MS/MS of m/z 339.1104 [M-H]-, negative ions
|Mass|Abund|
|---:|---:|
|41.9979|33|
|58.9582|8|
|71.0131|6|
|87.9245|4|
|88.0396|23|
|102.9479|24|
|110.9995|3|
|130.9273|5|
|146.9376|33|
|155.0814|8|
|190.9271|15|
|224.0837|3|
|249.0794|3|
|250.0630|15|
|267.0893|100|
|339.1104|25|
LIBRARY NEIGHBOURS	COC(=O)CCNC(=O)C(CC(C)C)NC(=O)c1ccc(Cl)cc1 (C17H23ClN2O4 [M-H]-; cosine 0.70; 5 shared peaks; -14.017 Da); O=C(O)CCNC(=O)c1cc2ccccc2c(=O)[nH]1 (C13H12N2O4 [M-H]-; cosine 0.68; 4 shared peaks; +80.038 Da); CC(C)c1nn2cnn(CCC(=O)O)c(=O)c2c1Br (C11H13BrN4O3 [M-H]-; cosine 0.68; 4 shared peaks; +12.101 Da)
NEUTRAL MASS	340.1190
FORMULA	C16H21ClN2O4
FRAGMENTS	267.0893 C13H16ClN2O2-; 88.0396 C3H6NO2-; 41.9979 CNO-
GROUPS	carboxylic acid; amide; benzene ring; aryl chloride
SMILES	C(C(C)C)C(NC(=O)c1ccc(Cl)cc1)C(=O)NCCC(=O)O
INSTRUMENT	Orbitrap ID-X
COLLISION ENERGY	merged NCE 20/30/60
